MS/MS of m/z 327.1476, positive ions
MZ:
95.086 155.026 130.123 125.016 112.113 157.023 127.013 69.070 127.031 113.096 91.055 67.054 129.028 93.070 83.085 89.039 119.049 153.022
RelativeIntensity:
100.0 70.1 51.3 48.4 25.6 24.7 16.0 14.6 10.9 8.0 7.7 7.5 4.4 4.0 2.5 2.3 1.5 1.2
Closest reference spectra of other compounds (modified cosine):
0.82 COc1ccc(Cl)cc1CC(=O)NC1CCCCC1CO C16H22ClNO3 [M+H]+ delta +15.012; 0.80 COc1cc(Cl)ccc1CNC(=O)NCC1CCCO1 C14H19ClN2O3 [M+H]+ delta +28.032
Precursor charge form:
[M+H]+
Formulas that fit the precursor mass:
C16H23ClN2O3 (+1.8 ppm), C12H24F2N4S2 (-2.2 ppm), C12H21F3N4OS (+4.6 ppm), C22H18N2O (-4.9 ppm); 44 CHNOPSFCl formulas within 10 ppm
Candidate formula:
C16H23ClN2O3
What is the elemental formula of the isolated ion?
C16H24ClN2O3+
Groups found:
methoxy, urea, benzene ring, aryl chloride
Structure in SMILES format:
c1cc(Cl)c(CNC(=O)NCC2CCC(C)(C)O2)c(OC)c1
What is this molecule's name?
1-[(2-chloro-6-methoxyphenyl)methyl]-3-[(5,5-dimethyloxolan-2-yl)methyl]urea
MS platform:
Bruker timsTOF Pro 2
Energy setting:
40 eV
Collision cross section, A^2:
173.5
